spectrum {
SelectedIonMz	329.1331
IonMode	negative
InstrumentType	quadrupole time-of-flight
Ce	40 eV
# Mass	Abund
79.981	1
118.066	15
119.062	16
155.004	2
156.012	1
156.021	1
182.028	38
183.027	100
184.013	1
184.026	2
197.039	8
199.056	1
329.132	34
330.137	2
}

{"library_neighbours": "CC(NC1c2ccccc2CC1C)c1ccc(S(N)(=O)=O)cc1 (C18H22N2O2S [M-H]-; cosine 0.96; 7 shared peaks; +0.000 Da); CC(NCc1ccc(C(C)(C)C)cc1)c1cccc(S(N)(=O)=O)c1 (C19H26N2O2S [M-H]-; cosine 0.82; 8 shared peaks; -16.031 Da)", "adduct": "[M-H]-", "formula": "C18H22N2O2S", "smiles": "C1(NC(C)c2ccc(S(N)(=O)=O)cc2)CCCc2ccccc21"}
